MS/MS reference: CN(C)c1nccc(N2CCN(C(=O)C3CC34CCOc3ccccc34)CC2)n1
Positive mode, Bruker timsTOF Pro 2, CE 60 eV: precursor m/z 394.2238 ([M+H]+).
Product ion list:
strong (>30%): 165.1141 [C8H13N4+] 141.0708 [C11H9+] 144.0578 [C8H6N3+] 115.0550 [C9H7+]
medium (5-30%): 169.0661 [C12H9O+] 131.0863 [C10H11+] 159.0811 [C11H11O+] 139.0987 [C6H11N4+] 131.0498 [C9H7O+] 91.0550 [C7H7+] 187.0762 [C12H11O2+] 122.0721 [C6H8N3+] 208.1562 [C10H18N5+] 129.0702 [C10H9+] 168.0577 191.1297 [C10H15N4+] 143.0502 [C10H7O+] 117.0701 [C9H9+]
weak (<5%): 151.0549 [C12H7+] 163.0991 [C8H11N4+]
Ion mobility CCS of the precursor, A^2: 185.5
